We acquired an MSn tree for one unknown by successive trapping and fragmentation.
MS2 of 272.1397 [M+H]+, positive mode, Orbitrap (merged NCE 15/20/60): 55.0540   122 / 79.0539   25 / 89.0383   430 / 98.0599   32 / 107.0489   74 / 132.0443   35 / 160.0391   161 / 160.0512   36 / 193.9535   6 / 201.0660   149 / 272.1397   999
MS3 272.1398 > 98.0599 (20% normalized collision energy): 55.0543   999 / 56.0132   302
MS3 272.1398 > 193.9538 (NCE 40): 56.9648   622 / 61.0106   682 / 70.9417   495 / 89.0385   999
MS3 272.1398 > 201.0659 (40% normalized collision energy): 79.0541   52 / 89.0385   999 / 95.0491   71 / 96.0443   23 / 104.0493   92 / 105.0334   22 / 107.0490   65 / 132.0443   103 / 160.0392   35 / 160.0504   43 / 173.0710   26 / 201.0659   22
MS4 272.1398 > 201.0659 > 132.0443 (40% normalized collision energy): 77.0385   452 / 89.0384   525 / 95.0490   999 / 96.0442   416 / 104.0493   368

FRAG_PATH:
C15H18N3O2+ -(C10H10N2O)-> C5H8NO+
C15H18N3O2+ -(C4H9N)-> C11H9N2O2+ -(C3H3NO)-> C8H6NO+
formula	C15H17N3O2
smiles	Cc1nnc(Cc2ccc(C(=O)N3CCCC3)cc2)o1
